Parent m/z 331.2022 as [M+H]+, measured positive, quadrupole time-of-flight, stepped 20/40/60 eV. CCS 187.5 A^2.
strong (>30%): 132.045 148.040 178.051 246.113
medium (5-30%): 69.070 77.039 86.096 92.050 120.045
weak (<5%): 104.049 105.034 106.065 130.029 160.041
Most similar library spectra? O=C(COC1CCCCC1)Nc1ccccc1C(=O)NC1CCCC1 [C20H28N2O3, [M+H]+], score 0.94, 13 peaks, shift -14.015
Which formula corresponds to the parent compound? C19H26N2O3
Best-matching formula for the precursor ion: C19H27N2O3+
Class-specific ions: 105.034 = benzoyl; 77.039 = phenyl
What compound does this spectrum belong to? N-cyclopentyl-2-[2-(cyclopentyloxy)acetamido]benzamide
What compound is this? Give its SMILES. O=C(COC1CCCC1)Nc1ccccc1C(=O)NC1CCCC1
